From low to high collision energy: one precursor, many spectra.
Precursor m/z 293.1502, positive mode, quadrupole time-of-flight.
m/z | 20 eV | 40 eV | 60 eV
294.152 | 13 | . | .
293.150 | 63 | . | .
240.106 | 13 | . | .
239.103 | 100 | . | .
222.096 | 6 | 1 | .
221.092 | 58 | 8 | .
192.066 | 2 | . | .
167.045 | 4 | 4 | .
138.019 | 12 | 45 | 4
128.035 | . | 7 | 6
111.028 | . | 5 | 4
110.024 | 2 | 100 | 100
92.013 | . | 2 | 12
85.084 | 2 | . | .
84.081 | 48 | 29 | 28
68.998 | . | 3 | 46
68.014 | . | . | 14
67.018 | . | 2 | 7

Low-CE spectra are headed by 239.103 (C11H15N2O4+); high-CE spectra are headed by 110.024 (C5H4NO2+).
Name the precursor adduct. [M+H]+. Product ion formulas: 239.103 C11H15N2O4+, 221.092 C11H13N2O3+, 138.019 C6H4NO3+, 110.024 C5H4NO2+, 92.013 C5H2NO+, 84.081 C5H10N+, 68.014 C3H2NO+. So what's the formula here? C15H20N2O4. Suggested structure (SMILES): O=C(c1cc(O)cc(O)n1)N1CCCC(OCC2CC2)C1.
